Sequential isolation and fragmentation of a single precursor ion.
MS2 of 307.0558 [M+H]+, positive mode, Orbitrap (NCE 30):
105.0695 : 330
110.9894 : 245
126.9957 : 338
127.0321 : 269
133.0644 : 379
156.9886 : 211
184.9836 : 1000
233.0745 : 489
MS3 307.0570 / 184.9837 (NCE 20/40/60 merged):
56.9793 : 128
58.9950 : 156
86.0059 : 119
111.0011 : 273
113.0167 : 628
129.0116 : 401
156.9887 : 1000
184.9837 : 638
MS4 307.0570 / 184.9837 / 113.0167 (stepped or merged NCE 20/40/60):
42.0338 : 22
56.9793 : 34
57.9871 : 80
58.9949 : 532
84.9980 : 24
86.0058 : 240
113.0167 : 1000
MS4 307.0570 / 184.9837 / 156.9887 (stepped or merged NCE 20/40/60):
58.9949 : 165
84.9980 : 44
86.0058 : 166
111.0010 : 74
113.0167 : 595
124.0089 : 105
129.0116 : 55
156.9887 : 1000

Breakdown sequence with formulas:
C14H15N2O2S2+, minus C8H10O gives C6H5N2OS2+, minus C2OS gives C4H5N2S+
C14H15N2O2S2+, minus C8H10O gives C6H5N2OS2+, minus CO gives C5H5N2S2+
FORMULA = C14H14N2O2S2
SMILES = CCOc1ccccc1C1SCC(=O)N1c1nccs1
